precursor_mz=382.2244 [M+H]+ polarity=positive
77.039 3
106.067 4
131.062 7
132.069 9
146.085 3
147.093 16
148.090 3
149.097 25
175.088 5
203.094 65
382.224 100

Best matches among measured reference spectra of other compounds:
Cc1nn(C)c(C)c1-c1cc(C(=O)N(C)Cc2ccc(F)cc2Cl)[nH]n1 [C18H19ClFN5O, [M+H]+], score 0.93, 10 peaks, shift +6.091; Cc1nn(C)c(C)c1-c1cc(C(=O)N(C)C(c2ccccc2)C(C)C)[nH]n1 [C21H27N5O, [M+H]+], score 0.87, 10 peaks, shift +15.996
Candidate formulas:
C18H28FN5O3 (-1.3 ppm), C21H27N5O2 (+1.7 ppm), C21H35NOS2 (+2.9 ppm), C20H31NO6 (+5.2 ppm), C21H32FNO2S (+8.8 ppm); 35 CHNOPSFCl formulas within 10 ppm
Based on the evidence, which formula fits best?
C21H27N5O2
Assigned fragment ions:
203.094 C10H11N4O+; 149.097 C10H13O+; 77.039 C6H5+
Loss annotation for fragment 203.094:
C11H17NO
What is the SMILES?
COc1c(C)cc(CN(C)C(=O)c2cc(-c3c(C)nn(C)c3C)n[nH]2)cc1C
Which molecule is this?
N-[(4-methoxy-3,5-dimethylphenyl)methyl]-N,1',3',5'-tetramethyl-1H,1'H-[3,4'-bipyrazole]-5-carboxamide
MS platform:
Bruker timsTOF Pro 2
Collision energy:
stepped 20/40/60 eV
CCS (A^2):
200.9
